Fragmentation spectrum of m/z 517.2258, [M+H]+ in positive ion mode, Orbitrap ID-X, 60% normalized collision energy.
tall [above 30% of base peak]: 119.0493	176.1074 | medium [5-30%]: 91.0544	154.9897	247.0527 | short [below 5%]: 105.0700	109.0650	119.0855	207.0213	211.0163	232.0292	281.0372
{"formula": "C31H33ClN2O3", "diagnostic_ions": "91.0544 = benzyl/tropylium", "smiles": "Cc1ccc(C(=O)N(CCCN)C(c2oc3cc(Cl)ccc3c(=O)c2Cc2ccccc2)C(C)C)cc1"}
